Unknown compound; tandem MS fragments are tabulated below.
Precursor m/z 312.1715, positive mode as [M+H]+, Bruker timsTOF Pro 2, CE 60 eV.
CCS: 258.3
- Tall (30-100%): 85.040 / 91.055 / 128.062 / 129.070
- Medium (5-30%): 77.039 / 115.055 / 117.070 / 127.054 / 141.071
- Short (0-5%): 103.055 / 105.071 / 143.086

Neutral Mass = 311.1634
Fragments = 128.062 C10H8+; 91.055 C7H7+; 85.040 C3H5N2O+
Diagnostic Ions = 91.055 = benzyl/tropylium; 77.039 = phenyl
Formula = C18H21N3O2
Smiles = Cc1nocc1NC(=O)N1CC2(CCCC2)C1c1ccccc1
